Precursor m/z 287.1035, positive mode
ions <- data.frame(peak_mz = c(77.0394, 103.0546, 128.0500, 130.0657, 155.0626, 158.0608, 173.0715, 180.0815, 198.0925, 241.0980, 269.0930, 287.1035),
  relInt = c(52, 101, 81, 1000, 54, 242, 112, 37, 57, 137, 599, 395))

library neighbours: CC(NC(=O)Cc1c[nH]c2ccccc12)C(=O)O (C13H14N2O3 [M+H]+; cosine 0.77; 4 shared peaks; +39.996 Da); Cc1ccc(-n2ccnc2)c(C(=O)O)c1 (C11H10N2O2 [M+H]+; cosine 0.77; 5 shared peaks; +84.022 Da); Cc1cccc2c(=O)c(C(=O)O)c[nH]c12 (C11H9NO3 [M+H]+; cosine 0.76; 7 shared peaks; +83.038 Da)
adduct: [M+H]+
formula: C15H14N2O4
neutral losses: H2O (water) to 269.0930
diagnostic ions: 77.0394 = phenyl
smiles: C(=O)(NCc1cc(=O)[nH]c2ccccc12)C1CC1C(=O)O
instrument: Bruker timsTOF Pro 2
collision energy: 20/40/60 eV combined
ccs: 159.8
